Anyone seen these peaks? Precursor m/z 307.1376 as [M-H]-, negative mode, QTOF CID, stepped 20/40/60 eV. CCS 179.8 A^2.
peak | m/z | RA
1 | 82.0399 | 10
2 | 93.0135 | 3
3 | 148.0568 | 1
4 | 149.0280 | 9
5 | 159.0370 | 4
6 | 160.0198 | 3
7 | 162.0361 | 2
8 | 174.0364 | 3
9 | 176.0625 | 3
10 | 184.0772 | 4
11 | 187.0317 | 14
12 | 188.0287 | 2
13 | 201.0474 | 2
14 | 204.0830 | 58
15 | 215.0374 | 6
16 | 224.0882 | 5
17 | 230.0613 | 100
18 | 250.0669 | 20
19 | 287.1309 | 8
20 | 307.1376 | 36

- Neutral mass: 308.1449
- Deduce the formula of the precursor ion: C15H17F2N4O-
- Exercise: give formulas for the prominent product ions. 287.1309 C15H16FN4O-, 250.0669 C11H8F2N4O-, 230.0613 C11H7FN4O-, 204.0830 C12H11FNO-, 82.0399 C3H4N3-
- Fragment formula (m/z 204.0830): C12H11FNO-
- Losses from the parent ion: FH (hydrogen fluoride) to 287.1309
- Which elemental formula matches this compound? C15H18F2N4O
- Ring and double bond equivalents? 8
- What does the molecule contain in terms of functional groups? amide, benzene ring, aryl fluoride
- Candidate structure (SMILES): Cn1nncc1C(=O)NC(c1ccc(F)cc1F)C(C)(C)C
